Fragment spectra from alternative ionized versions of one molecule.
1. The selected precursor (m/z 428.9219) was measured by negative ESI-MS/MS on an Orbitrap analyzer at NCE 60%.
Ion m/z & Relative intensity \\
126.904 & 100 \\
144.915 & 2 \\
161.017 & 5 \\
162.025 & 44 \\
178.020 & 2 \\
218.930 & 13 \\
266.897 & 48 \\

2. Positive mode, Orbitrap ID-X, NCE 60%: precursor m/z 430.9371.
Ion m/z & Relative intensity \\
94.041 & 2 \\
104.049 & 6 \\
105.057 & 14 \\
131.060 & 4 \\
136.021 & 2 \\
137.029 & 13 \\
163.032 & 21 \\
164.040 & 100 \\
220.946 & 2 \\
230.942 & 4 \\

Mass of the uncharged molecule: 429.9292 from 428.9219 as [M-H]-; 429.9298 from 430.9371 as [M+H]+.
Identify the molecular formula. C14H11IN2O2S2
Annotate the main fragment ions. from the [M-H]- precursor, 266.897 C6H4IO2S-; 162.025 C8H6N2S-; 161.017 C8H5N2S-; 126.904 I-
Inferred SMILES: Cc1cccc2sc(NS(=O)(=O)c3ccc(I)cc3)nc12
